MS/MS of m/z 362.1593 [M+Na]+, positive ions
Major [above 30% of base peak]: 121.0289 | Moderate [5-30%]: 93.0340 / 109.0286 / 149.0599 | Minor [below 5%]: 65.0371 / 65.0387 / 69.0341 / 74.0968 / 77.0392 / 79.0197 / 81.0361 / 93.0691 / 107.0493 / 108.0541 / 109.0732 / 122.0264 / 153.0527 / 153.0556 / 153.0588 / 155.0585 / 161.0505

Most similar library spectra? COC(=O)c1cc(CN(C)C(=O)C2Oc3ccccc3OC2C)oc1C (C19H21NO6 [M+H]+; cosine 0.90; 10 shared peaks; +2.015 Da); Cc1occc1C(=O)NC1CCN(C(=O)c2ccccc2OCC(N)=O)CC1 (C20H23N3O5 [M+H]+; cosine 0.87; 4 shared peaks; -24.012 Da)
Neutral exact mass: 339.1695
Candidate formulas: C18H21N5O2 (+1.6 ppm), C17H26ClN3O2 (-3.8 ppm), C17H25NO6 (+5.6 ppm), C15H27F2NO3S (+6.2 ppm), C13H19F2N9 (-9.0 ppm); 33 CHNOPSFCl formulas within 10 ppm
State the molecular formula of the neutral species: C18H21N5O2
Title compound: N-[(2,4-dimethoxyphenyl)methyl]-6-(3,5-dimethyl-1H-pyrazol-1-yl)pyrazin-2-amine
Any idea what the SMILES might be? c1(OC)cc(OC)ccc1CNc1cncc(-n2nc(C)cc2C)n1
Which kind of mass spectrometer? Bruker timsTOF Pro 2
Collision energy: 60 eV
CCS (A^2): 183.6
